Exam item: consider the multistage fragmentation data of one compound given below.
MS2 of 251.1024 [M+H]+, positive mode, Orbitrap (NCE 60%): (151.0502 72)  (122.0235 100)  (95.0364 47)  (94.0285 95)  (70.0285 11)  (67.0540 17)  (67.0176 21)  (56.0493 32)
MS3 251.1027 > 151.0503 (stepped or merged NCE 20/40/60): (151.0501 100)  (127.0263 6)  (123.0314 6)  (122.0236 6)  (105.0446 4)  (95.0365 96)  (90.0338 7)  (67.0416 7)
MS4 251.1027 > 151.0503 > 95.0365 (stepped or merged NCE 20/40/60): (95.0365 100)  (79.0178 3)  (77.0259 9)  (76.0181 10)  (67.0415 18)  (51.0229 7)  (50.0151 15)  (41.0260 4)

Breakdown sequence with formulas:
C12H15N2O4+ -(C5H8O2)-> C7H7N2O2+ -(C2H2NO)-> C5H5NO+
1. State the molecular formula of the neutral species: C12H14N2O4
2. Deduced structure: O=C(NCC1(C(=O)O)CCC1)c1cc[nH]c(=O)c1
